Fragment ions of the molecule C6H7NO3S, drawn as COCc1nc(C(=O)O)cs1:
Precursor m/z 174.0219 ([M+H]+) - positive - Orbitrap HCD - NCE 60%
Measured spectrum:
{"mass_to_charge": [43.0177, 44.9792, 45.0333, 54.0336, 56.9791, 57.9869, 58.9947, 70.9947, 71.9899, 86.0055, 95.9899, 98.0056, 141.9954, 160.0060, 174.0218],
 "rel_int": [662, 403, 999, 731, 23, 39, 56, 380, 187, 69, 22, 243, 138, 138, 330],
 "annotation": ["C2H3O+", "", "C2H5O+", "", "", "", "", "", "", "C3H4NS+", "C4H2NS+", "C4H4NS+", "C5H4NO2S+", "C5H6NO3S+", "C6H8NO3S+"]}
